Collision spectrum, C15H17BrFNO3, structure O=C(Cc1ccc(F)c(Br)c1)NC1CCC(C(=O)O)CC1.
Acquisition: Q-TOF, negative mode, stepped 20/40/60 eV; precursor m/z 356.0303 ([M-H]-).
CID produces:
78.9197 38 Br-
125.0616 2
142.0876 69 C7H12NO2-
168.0674 8 C8H10NO3-
212.9355 11 C8H3BrFO-
356.0307 100 C15H16BrFNO3-
